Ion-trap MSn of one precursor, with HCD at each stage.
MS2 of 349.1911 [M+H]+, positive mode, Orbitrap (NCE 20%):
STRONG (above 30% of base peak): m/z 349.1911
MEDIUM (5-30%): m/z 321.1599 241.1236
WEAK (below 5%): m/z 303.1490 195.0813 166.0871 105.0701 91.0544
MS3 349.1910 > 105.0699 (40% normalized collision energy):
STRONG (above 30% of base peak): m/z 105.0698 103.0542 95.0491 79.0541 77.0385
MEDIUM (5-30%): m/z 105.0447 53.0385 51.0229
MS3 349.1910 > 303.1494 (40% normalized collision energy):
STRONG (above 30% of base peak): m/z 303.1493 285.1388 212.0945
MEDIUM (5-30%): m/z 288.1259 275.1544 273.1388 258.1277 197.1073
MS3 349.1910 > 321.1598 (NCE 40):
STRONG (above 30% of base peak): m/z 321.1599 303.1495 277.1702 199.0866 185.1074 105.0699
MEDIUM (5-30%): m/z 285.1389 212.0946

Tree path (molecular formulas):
C22H25N2O2+ -(C14H16N2O2)-> C8H9+
C22H25N2O2+ -(C2H6O)-> C20H19N2O+
C22H25N2O2+ -(C2H4)-> C20H21N2O2+
formula: C22H24N2O2
smiles: CCOC(=O)c1cnc2c(C)cc(C)cc2c1NCCc1ccccc1
